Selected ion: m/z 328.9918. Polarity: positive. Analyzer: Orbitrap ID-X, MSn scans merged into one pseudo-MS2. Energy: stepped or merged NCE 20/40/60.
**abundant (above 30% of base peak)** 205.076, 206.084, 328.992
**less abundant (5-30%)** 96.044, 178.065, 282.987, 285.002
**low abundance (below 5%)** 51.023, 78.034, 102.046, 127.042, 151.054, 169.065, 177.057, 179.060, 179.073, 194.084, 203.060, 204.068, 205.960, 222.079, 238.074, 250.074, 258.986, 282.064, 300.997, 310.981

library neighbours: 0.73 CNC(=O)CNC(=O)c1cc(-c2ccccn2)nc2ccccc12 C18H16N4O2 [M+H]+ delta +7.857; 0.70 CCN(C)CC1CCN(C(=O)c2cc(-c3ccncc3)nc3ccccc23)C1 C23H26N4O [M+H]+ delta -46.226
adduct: [M+H]+
formula: C15H9BrN2O2
neutral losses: CO (carbon monoxide) to 300.997, CO2 (carbon dioxide) to 285.002, CH2O2 (formic acid (or H2O + CO)) to 282.987, Br (a bromine radical) to 250.074
smiles: n1c(-c2ccccn2)cc(C(=O)O)c2cc(Br)ccc12
